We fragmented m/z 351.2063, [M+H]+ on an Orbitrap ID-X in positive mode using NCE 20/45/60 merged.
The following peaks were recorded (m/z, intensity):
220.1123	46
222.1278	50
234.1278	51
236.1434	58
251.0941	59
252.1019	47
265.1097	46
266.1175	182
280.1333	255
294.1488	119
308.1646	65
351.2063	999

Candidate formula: C22H26N2O2. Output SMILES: CCOC(=O)C1=CC2(CC)CCCN3CCc4c(n1c1ccccc41)C32. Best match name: vinpocetine.
